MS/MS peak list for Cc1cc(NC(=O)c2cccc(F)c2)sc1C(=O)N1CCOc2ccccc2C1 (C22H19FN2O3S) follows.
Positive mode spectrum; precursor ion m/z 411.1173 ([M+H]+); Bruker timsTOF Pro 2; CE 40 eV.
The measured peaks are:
123.0244 100; 262.0336 52; 133.0651 10; 95.0295 6; 105.0701 5; 141.0008 3; 107.0494 2.
Collision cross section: 200.6
